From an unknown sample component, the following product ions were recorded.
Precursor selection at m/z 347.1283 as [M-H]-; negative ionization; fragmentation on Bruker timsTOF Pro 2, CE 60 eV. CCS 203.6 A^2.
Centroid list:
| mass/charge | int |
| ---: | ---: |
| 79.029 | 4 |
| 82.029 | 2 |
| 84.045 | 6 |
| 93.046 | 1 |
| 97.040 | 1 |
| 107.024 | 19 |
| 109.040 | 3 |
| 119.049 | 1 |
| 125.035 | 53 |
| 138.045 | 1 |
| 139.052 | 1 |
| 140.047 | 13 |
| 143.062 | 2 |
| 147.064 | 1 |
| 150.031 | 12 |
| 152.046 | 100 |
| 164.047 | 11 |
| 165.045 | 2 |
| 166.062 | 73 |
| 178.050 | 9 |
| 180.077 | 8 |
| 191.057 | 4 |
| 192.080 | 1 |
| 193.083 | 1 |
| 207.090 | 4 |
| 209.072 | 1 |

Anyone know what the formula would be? C17H21ClN4O2
Connectivity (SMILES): CC(c1ccccc1Cl)N1CCN(c2cc(=O)n(C)c(=O)[nH]2)CC1
